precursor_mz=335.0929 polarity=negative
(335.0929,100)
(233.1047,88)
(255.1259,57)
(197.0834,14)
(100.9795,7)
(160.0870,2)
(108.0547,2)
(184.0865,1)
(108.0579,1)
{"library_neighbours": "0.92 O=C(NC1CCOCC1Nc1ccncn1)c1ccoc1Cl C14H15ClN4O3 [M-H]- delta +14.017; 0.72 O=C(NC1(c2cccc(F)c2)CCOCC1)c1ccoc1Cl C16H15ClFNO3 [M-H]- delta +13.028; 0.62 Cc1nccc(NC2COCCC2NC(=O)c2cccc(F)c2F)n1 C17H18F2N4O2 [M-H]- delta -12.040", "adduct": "[M-H]-", "formula": "C15H17ClN4O3", "groups": "amide, furan, pyrimidine, aryl chloride", "smiles": "Cc1nccc(NC2COCCC2NC(=O)c2ccoc2Cl)n1", "instrument": "Bruker timsTOF Pro 2", "collision_energy": "stepped 20/40/60 eV", "ccs": "188.8"}
